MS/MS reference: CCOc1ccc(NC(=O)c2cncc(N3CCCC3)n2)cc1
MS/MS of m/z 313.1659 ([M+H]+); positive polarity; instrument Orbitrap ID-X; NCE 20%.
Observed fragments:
148.087  11, 166.098  10, 194.092  5, 295.156  9, 313.166  100
